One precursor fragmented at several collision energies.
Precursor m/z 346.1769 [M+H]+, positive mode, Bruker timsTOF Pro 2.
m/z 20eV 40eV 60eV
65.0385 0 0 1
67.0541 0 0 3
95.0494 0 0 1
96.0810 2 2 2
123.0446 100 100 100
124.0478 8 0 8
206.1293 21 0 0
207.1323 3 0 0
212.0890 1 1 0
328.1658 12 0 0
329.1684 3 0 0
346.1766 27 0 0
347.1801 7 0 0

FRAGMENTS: 328.1658 C18H22N3O3+; 206.1293 C11H16N3O+; 123.0446 C7H7O2+
FORMULA: C18H23N3O4
SMILES: o1cc(C)c(C(=O)N2CCCC(O)(Cc3nc(C4CC4)no3)C2)c1C
